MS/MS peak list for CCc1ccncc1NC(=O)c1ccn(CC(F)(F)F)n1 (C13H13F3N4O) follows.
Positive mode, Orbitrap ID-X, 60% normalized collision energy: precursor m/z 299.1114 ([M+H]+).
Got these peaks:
# dominant
149.071
# intermediate
81.045, 104.031, 121.076, 131.042, 134.048, 151.048, 195.038
# minor
109.052, 122.084, 124.076, 177.027, 281.101
